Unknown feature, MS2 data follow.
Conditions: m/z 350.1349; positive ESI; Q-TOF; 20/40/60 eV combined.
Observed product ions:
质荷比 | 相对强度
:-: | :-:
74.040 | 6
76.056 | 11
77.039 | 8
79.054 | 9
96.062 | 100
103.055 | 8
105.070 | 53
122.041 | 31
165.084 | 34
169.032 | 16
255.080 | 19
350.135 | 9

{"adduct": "[M+H]+", "formula": "C14H21F2N3O3S", "smiles": "N(C)(CC(F)F)C(=O)NCCNS(=O)(=O)c1cc(C)ccc1C"}
